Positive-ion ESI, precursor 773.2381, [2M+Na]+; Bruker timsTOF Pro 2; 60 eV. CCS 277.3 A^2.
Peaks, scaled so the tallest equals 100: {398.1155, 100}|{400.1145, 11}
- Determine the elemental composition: C18H21N3O4S
